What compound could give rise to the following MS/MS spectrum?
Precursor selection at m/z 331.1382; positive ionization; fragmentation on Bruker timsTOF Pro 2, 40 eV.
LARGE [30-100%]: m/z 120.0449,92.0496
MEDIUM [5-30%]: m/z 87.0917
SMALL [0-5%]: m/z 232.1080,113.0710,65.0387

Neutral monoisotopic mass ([M+H]+): 331.1382 - 1.0073 = 330.1309 Da
Of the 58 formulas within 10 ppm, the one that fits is C14H17F3N4O2 (+1.7 ppm, RDBE 7).
Explained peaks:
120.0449 C7H6NO+, loss of C7H12F3N3O
92.0496 C6H6N+, loss of C8H12F3N3O2
87.0917 C4H11N2+, loss of C10H7F3N2O2
Note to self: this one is O=C(Cc1ccccn1)N1CCN(C(=O)NCC(F)(F)F)CC1, C14H17F3N4O2.
